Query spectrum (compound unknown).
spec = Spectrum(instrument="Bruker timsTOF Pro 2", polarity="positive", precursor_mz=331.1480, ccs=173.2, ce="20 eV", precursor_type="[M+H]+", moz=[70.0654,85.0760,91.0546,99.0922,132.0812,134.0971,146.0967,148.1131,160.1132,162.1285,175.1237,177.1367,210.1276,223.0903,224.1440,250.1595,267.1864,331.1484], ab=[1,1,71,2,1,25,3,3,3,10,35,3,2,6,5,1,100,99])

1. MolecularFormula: C18H22N2O2S
2. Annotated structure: CN1CCN(S(=O)(=O)Cc2ccccc2)C(c2ccccc2)C1
3. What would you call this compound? 4-methyl-2-phenyl-1-phenylmethanesulfonylpiperazine
